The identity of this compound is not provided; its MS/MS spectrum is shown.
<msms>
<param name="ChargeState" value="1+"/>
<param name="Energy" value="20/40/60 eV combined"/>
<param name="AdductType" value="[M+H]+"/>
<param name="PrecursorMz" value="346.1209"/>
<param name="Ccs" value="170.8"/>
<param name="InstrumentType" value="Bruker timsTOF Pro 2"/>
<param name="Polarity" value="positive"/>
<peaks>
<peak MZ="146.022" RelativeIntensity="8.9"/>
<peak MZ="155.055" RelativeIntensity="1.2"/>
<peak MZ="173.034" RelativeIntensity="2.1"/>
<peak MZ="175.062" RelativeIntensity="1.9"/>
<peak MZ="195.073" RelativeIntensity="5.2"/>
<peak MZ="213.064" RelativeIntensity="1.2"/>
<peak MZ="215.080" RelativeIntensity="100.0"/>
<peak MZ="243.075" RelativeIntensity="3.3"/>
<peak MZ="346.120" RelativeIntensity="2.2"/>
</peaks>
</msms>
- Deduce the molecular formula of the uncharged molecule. C15H18F3N3OS
- 2D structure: O=C(C1CCCN1c1cccc(C(F)(F)F)n1)N1CCSCC1
